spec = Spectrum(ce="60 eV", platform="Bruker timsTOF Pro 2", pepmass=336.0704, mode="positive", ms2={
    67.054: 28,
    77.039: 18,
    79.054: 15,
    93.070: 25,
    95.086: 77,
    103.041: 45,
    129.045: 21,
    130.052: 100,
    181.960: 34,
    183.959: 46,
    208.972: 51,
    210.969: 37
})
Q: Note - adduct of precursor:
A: [M+H]+
Q: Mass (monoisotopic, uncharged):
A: 335.0633
Q: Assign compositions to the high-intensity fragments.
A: 208.972 C8H6BrN2+, 181.960 C7H5BrN+, 130.052 C8H6N2+, 103.041 C7H5N+, 95.086 C7H11+
Q: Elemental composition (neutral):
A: C15H18BrN3O
Q: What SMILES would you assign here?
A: N#Cc1cc(Br)ccc1NCC1CCC(C(N)=O)CC1
